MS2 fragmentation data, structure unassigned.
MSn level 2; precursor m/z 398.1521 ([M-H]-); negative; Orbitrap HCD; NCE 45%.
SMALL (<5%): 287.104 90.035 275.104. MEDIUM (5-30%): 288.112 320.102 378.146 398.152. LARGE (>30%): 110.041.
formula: C22H18FN7
smiles: Cc1cccc(-c2[nH]c(CNc3ccccc3F)nc2-c2ccc3ncnn3c2)n1
name: vactosertib
